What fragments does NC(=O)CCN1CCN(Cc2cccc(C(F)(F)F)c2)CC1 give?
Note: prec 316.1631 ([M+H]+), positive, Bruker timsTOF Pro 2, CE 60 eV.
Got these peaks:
97.077 (22) <C5H9N2+>
98.085 (47) <C5H10N2+>
109.046 (170)
119.030 (27)
133.046 (50)
139.036 (36)
153.052 (28)
159.042 (1000) <C8H6F3+>
165.052 (23)
198.053 (25) <C10H7F3N+>
212.069 (45) <C11H9F3N+>
214.084 (23) <C11H11F3N+>
